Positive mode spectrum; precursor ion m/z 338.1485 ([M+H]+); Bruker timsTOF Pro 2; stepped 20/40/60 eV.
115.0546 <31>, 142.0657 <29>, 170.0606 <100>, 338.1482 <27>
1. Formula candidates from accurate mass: C13H20N7O2P (-1.1 ppm), C9H20ClF4N7 (+2.2 ppm), C17H18F3N3O (+3.0 ppm), C16H20FN3O4 (-7.6 ppm); 48 CHNOPSFCl formulas within 10 ppm
2. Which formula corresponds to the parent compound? C17H18F3N3O
3. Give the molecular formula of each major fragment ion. 170.0606 C11H8NO+, 142.0657 C10H8N+
4. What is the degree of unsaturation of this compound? 9
5. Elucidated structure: Cc1ccc2cccc(C(=O)N3CC(N)CCC3C(F)(F)F)c2n1
